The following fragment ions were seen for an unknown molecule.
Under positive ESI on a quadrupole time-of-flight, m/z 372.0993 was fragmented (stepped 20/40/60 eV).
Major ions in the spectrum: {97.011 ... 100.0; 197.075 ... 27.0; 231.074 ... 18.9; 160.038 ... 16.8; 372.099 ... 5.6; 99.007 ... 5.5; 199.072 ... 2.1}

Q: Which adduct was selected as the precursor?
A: [M+H]+
Q: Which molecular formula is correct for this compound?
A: C16H16F3N3O2S
Q: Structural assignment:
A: CN(CC(=O)NCc1cccs1)CC(=O)Nc1ccc(F)c(F)c1F
